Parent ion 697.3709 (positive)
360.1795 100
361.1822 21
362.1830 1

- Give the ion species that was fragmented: [2M+Na]+
- Give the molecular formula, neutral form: C19H23N5O
- Which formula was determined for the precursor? C38H46N10NaO2+
- Which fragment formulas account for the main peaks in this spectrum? 360.1795 C19H23N5NaO+
- Which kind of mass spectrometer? Bruker timsTOF Pro 2
- CE: 20 eV
- CCS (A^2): 258.1
